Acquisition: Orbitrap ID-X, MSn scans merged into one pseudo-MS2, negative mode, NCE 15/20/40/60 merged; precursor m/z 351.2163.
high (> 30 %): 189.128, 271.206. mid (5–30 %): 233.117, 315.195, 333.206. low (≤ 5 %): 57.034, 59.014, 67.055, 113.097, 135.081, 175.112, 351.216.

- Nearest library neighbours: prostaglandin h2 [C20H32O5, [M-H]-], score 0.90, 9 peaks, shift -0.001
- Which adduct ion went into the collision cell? [M-H]-
- Chemical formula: C20H32O5
- Can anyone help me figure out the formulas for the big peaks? 333.206 C20H29O4-; 315.195 C20H27O3-; 271.206 C19H27O-; 233.117 C14H17O3-; 189.128 C13H17O-; 135.081 C9H11O-; 113.097 C7H13O-; 67.055 C5H7-
- Molecule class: Fatty Acyls / Eicosanoids
- Which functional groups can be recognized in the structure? carboxylic acid; ketone; alcohol
- Give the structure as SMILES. CCCCCC(O)C=CC1C(O)CC(=O)C1CC=CCCCC(=O)O
- Known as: Prostaglandin E2
